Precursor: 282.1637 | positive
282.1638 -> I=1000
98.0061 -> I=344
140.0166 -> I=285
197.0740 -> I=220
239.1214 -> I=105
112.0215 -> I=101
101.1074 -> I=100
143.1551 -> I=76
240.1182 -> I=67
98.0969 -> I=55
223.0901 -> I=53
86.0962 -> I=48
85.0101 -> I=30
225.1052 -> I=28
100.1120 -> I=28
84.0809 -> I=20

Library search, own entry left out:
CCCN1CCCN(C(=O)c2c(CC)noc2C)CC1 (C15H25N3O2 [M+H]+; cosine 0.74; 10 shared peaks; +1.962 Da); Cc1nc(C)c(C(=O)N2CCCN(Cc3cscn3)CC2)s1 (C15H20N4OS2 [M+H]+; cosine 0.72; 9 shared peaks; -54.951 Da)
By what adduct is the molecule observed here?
[M+H]+
Give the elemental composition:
C14H23N3OS
Annotate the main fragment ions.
239.1214 C12H19N2OS+, 197.0740 C9H13N2OS+, 140.0166 C6H6NOS+, 112.0215 C5H6NS+, 98.0061 C4H4NS+
Total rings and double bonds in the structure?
5
Structural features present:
amide; tertiary amine; thiazole
Connectivity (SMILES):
CC(C)N1CCCN(C(=O)CCc2cncs2)CC1
Structure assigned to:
1-[4-(propan-2-yl)-1,4-diazepan-1-yl]-3-(1,3-thiazol-5-yl)propan-1-one
MS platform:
Bruker timsTOF Pro 2
Energy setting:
20/40/60 eV combined
Collision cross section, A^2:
157.1
